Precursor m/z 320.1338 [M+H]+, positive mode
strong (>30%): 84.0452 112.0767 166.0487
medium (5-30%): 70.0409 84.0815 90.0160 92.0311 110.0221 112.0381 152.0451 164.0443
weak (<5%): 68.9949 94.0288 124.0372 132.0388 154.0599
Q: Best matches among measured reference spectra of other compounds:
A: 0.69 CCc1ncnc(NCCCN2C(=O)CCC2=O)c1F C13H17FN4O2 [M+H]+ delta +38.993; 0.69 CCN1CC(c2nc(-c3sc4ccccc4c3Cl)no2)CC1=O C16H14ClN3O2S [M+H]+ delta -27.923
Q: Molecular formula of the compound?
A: C12H16F3N5O2
Q: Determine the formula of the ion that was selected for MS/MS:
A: C12H17F3N5O2+
Q: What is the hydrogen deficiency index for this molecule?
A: 6
Q: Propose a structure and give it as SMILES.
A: CCN1CC(C(=O)NCC(n2cncn2)C(F)(F)F)CC1=O
Q: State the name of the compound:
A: 1-ethyl-5-oxo-N-[3,3,3-trifluoro-2-(1H-1,2,4-triazol-1-yl)propyl]pyrrolidine-3-carboxamide
Q: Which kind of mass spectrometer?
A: Bruker timsTOF Pro 2
Q: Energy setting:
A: 60 eV
Q: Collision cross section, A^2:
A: 159.0
